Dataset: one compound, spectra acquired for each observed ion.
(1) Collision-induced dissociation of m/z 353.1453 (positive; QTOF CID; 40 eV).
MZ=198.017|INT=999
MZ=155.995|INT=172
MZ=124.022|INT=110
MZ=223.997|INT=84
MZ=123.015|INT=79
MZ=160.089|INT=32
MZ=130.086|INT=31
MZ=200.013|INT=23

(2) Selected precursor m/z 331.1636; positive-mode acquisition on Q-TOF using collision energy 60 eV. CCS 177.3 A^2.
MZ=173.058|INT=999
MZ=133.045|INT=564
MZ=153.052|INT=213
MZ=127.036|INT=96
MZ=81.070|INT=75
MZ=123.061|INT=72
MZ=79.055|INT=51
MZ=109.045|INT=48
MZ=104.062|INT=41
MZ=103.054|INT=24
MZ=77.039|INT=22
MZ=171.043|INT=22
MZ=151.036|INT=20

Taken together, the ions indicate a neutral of 330.1561 from 353.1453 as [M+Na]+; 330.1563 from 331.1636 as [M+H]+.
Question: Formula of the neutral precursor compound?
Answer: C16H21F3N2O2
Question: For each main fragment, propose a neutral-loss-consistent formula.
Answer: from the [M+H]+ precursor, 173.058 C9H8F3+; 104.062 C8H8+; 81.070 C6H9+
Question: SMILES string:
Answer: Cc1cc(C(F)(F)F)ccc1CNC(=O)NC1CCC(O)CC1
Question: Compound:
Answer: 3-{[2-methyl-4-(trifluoromethyl)phenyl]methyl}-1-[(1r,4r)-4-hydroxycyclohexyl]urea
